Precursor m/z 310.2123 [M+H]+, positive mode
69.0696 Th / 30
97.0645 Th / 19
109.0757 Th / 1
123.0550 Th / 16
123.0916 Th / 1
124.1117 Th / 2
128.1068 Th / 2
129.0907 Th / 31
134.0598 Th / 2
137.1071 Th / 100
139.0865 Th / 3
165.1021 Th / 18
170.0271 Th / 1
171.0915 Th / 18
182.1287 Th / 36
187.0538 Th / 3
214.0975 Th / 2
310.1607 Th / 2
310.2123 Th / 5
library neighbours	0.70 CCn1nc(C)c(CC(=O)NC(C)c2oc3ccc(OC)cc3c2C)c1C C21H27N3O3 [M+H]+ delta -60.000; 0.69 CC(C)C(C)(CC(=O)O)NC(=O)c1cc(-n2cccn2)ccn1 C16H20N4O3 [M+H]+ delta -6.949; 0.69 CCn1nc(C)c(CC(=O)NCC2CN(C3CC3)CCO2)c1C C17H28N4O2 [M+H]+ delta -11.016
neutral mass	309.2052
candidate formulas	C14H29F2N3S (0.0 ppm), C16H27N3O3 (-0.7 ppm), C9H27N9OS (-2.9 ppm), C9H24FN9O2 (+4.3 ppm), C13H28FN3O4 (-4.4 ppm); 8 CHNOPSFCl formulas within 5 ppm
formula	C16H27N3O3
smiles	C(C)(C)(CCC(=O)OC)NC(=O)Cc1c(C)nn(CC)c1C
instrument	Orbitrap ID-X
collision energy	30% (normalized)
